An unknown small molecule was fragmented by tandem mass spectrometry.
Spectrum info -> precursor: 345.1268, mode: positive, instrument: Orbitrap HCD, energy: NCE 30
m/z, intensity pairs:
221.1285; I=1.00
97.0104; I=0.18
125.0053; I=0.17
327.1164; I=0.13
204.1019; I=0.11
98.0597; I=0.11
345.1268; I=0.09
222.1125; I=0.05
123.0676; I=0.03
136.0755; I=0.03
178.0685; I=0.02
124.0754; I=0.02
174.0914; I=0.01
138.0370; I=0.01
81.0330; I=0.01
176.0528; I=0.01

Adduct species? [M+H]+
What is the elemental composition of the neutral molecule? C18H20N2O3S
Structure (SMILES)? COc1ccc(N2CC(CNC(=O)Cc3cccs3)CC2=O)cc1
